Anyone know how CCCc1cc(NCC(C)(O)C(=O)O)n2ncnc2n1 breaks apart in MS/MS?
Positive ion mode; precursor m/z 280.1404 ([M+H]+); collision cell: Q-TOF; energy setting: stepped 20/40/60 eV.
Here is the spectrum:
[95.0353,11];
[109.0511,4];
[109.0633,4];
[135.0668,3] "C6H7N4+";
[136.0746,6];
[137.0823,21];
[149.0737,8];
[150.0917,4];
[151.0974,2];
[161.0741,3];
[162.0853,9];
[163.0894,12];
[176.0931,3] "C8H10N5+";
[178.1094,8] "C8H12N5+";
[179.0931,2];
[190.1090,5] "C9H12N5+";
[191.1160,4];
[218.1400,3] "C11H16N5+";
[234.1354,44] "C11H16N5O+";
[280.1409,100] "C12H18N5O3+"
